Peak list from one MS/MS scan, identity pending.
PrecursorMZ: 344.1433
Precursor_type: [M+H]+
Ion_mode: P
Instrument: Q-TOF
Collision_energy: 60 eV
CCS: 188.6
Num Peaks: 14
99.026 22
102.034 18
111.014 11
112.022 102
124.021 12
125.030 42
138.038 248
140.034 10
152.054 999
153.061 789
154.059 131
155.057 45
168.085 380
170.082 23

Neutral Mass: 343.1354
Precursor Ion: C18H22N3O2S+
Fragments: 168.085 C9H14NS+, 153.061 C8H11NS+, 152.054 C8H10NS+, 138.038 C7H8NS+, 125.030 C6H7NS+, 112.022 C5H6NS+
Formula: C18H21N3O2S
Rdbe: 10
Groups: amide, nitrile, benzene ring, thiazole
Smiles: C(#N)c1ccc(OCC(=O)NC(C)c2nc(C(C)(C)C)cs2)cc1
